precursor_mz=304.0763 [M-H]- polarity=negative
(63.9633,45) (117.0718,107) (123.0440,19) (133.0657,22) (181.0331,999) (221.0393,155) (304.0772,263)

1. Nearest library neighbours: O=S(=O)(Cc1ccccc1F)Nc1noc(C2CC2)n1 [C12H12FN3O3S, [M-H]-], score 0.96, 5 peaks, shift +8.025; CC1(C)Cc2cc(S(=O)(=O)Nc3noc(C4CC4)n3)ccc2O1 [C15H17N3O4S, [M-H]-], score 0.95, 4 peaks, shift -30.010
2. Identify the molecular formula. C14H15N3O3S
3. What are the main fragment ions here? 181.0331 C9H9O2S-; 117.0718 C9H9-; 63.9633 O2S-
4. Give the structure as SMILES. o1nc(NS(=O)(=O)c2ccc3c(c2)CCC3)nc1C1CC1
5. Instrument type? Bruker timsTOF Pro 2
6. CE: stepped 20/40/60 eV
7. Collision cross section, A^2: 174.7
